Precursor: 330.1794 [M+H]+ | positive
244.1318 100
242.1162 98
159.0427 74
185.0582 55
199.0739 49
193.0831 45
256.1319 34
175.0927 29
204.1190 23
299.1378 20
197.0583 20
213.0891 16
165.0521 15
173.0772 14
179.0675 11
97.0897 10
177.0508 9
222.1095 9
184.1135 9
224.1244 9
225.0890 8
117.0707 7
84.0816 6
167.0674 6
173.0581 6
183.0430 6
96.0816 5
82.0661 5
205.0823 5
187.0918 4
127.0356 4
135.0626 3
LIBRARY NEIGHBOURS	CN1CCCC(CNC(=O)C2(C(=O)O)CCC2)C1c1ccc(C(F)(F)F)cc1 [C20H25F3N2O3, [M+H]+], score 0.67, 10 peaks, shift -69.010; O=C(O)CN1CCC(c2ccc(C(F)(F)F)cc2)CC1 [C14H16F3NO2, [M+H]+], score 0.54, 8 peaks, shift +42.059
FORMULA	C16H22F3N3O
PRECURSOR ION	C16H23F3N3O+
SMILES	CNC(=O)NCC1CCCN(C)C1c1ccc(C(F)(F)F)cc1
INSTRUMENT	Bruker timsTOF Pro 2
COLLISION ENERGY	40 eV
CCS	176.9
